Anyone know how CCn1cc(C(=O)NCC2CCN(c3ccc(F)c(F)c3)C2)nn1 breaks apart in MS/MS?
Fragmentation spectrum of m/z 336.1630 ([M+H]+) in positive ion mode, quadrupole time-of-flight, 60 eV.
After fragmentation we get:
140.0314 100
113.0205 67
142.0471 54
127.0361 42
194.0782 38
179.0550 36
153.0391 27
180.0624 24
114.0279 23
141.0292 22
154.0472 21
166.0473 20
68.0143 17
196.0940 15
80.0503 13
168.0629 10
